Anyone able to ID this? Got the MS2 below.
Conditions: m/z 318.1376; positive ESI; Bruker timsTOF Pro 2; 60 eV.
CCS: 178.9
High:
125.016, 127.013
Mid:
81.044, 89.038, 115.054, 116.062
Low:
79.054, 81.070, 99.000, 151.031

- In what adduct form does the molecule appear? [M+H]+
- neutral_monoisotopic_mass: 317.1295
- What's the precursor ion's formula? C17H21ClN3O+
- Determine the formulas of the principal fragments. 125.016 C7H6Cl+; 89.038 C7H5+; 81.044 C4H5N2+
- Identify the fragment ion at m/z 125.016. C7H6Cl+
- From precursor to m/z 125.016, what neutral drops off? C10H15N3O
- Any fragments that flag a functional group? 125.016 = chlorobenzyl
- Chemical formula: C17H20ClN3O
- Total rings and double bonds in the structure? 9
- Functional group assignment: amide, benzene ring, imidazole, aryl chloride
- Structure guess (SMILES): O=C(NCc1c[nH]cn1)C1(c2cccc(Cl)c2)CCCCC1
